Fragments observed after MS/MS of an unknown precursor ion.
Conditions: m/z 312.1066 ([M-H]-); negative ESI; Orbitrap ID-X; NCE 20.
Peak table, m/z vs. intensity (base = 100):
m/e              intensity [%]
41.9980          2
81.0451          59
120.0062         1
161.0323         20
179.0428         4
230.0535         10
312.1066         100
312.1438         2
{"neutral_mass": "313.1150", "precursor_ion": "C13H13F3N5O-", "fragments": "81.0451 C4H5N2-", "diagnostic_ions": "41.9980 = cyanate", "formula": "C13H14F3N5O", "rdbe": "8", "groups": "amide; imidazole; pyrimidine; trifluoromethyl", "smiles": "Cc1nc(C(=O)NCCn2ccnc2C)cc(C(F)(F)F)n1"}
